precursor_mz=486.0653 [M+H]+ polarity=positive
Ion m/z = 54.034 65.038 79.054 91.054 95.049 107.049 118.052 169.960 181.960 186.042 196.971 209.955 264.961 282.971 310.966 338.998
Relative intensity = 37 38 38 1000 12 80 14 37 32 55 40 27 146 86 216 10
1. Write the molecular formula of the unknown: C22H20BrN3O5
2. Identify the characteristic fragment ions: 91.054 = benzyl/tropylium
3. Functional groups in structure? ester, amide, benzene ring, aryl bromide
4. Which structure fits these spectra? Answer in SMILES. CCOC(=O)c1nn(-c2cccc(Br)c2)c(=O)cc1OCC(=O)NCc1ccccc1
5. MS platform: Orbitrap ID-X
6. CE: 60% (normalized)
